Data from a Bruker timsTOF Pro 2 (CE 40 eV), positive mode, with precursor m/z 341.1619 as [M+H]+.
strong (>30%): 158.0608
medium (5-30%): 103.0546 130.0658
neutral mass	340.1535
candidate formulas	C12H26Cl2N6O (+0.3 ppm), C13H23F3N4OS (+0.5 ppm), C18H20N4O3 (+3.2 ppm), C15H24ClF3N2O (+5.0 ppm); 47 CHNOPSFCl formulas within 10 ppm
formula	C18H20N4O3
precursor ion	C18H21N4O3+
fragments	158.0608 C10H8NO+, 130.0658 C9H8N+
groups	amide; methoxy; benzene ring; indole; pyrrolidine
smiles	COC1CC(c2nnc(C)o2)N(C(=O)c2cc3ccc(C)cc3[nH]2)C1
